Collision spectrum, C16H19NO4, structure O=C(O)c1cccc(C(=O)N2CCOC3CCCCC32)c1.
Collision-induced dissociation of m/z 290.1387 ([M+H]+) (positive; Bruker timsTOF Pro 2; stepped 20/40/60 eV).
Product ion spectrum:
65.039;9 <C5H5+>
121.029;36 <C7H5O2+>
149.024;100 <C8H5O3+>
151.038;10 <C8H7O3+>
192.066;7 <C10H10NO3+>
193.050;32 <C10H9O4+>
219.045;11
290.139;63 <C16H20NO4+>
Ion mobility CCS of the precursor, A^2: 168.7
